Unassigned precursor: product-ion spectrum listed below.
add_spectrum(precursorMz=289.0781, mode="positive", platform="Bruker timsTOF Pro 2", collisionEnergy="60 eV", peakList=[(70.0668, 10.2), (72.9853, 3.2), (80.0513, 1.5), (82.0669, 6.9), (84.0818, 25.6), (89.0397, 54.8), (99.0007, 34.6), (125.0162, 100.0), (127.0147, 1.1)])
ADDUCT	[M+H]+
NEUTRAL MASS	288.0699
DIAGNOSTIC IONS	70.0668 = pyrrolinium (proline/pyrrolidine immonium)
FORMULA	C12H17ClN2O2S
SMILES	O=S(=O)(NCC1CCCN1)c1ccc(Cl)cc1C
NAME	4-chloro-2-methyl-N-[(pyrrolidin-2-yl)methyl]benzene-1-sulfonamide
